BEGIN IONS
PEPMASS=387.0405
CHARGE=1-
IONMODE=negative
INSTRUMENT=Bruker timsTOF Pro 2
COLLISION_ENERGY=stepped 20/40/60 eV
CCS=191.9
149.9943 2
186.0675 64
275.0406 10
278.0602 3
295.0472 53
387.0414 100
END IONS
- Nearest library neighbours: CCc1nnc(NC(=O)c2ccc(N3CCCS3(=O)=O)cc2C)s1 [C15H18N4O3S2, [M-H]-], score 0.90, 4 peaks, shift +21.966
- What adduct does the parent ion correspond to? [M-H]-
- Computed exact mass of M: 388.0475
- Formulas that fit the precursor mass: C20H12F3O3P (+0.4 ppm), C14H14F2N4O3S2 (+0.6 ppm), C11H9F5N4O6 (+9.2 ppm), C13H8N8O7 (-9.8 ppm); 227 CHNOPSFCl formulas within 10 ppm
- Which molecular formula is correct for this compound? C14H14F2N4O3S2
- What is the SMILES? Cc1cc(N2CCCS2(=O)=O)ccc1C(=O)Nc1nnc(C(F)F)s1
